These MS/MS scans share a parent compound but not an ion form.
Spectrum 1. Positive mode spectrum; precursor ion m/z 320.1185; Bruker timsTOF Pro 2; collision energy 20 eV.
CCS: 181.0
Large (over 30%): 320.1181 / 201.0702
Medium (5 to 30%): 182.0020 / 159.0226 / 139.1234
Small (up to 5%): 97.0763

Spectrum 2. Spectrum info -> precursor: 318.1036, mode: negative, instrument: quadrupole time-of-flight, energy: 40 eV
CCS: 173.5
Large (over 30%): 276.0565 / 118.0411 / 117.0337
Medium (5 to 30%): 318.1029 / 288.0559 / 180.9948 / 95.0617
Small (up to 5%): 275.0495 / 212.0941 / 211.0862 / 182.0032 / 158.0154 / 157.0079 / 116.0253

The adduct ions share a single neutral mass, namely 319.1112 from 320.1185 as [M+H]+, 319.1109 from 318.1036 as [M-H]-.
formula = C14H17N5O2S
fragments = from the [M-H]- precursor, 288.0559 C12H10N5O2S-, 276.0565 C11H10N5O2S-, 180.9948 C6H3N3O2S-, 118.0411 C6H4N3-, 95.0617 C5H7N2-
smiles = Cc1nn(C(C)C)c(C)c1S(=O)(=O)Nc1ccnc(C#N)c1
